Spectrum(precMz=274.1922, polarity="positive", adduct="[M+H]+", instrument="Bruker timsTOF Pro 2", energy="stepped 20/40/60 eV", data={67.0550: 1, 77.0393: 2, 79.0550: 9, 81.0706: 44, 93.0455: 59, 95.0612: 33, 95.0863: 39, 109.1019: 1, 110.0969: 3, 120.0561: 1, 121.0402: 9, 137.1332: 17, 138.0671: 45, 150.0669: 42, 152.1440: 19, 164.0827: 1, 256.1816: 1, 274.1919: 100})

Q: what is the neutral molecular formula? C16H23N3O
What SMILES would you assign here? Cc1nccc(C(=O)N2CCC(C)C3CCCCC32)n1
